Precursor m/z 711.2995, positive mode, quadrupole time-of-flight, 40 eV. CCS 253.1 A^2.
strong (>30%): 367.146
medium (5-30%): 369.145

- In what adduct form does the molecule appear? [2M+Na]+
- So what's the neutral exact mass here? 344.1558
- State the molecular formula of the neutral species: C19H24N2O2S
